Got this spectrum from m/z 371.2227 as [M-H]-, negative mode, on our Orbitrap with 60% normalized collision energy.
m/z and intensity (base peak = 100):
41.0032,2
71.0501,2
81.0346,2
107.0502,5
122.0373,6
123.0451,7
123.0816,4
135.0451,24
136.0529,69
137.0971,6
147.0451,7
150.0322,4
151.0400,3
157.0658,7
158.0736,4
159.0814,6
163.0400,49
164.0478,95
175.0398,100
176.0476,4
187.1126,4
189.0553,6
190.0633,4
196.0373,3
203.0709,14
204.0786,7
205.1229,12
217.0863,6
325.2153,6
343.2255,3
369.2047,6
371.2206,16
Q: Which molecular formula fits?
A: C23H32O4
Q: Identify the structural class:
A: Carbonyl compounds
Q: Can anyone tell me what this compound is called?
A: LL-Z1272.Episilon
Q: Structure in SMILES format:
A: CC(=CCc1c(O)cc(C)c(C=O)c1O)CCC1(C)C(C)CCC(=O)C1C
